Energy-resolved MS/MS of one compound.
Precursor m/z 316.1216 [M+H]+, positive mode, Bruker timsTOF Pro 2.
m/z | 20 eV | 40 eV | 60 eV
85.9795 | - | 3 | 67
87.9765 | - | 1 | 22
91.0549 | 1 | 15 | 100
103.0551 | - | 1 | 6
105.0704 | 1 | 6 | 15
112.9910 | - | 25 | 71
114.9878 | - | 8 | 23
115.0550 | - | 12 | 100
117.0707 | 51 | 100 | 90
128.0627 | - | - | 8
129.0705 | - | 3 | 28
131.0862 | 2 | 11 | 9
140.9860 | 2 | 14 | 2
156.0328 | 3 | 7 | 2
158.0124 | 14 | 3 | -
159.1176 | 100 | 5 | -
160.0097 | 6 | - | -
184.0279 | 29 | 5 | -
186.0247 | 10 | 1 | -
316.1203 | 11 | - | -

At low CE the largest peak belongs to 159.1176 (C12H15+); by high CE, 91.0549 (C7H7+) is largest.
Fragments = 184.0279 C7H7ClN3O+; 159.1176 C12H15+; 158.0124 C5H5ClN3O+; 140.9860 C5H2ClN2O+; 131.0862 C10H11+; 129.0705 C10H9+; 117.0707 C9H9+; 115.0550 C9H7+
Formula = C17H18ClN3O
Smiles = CC1CC(c2ccccc2)C(C)N1C(=O)c1ncncc1Cl
Name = 5-chloro-4-(2,5-dimethyl-3-phenylpyrrolidine-1-carbonyl)pyrimidine
